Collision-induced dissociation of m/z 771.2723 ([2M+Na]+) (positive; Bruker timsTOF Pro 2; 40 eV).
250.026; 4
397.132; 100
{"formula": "C18H22N4O3S", "precursor_ion": "C36H44N8NaO6S2+", "rdbe": "10", "smiles": "CN(C(=O)Nc1ccc(S(=O)(=O)N(C)C)cn1)C1CCc2ccccc21", "name": "3-(2,3-dihydro-1H-inden-1-yl)-1-[5-(dimethylsulfamoyl)pyridin-2-yl]-3-methylurea"}
